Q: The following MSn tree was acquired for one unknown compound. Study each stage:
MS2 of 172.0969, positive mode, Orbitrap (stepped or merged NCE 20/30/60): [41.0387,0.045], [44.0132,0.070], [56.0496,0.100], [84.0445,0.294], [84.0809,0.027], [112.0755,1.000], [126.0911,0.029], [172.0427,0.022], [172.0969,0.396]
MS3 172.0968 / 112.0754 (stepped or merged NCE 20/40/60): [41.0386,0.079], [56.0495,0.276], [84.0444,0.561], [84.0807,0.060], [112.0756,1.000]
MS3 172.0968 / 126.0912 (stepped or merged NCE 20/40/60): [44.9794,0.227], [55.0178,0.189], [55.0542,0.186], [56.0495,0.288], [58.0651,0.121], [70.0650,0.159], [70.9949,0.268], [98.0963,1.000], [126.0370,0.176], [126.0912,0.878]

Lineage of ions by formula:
C8H14NO3+, minus C2H4O2 gives C6H10NO+
C8H14NO3+, minus CH2O2 gives C7H12NO+
1. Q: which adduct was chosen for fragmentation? [M+H]+
2. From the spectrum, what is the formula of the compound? C8H13NO3
3. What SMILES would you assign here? C1CC(CC(=O)O)N(CC)C1=O
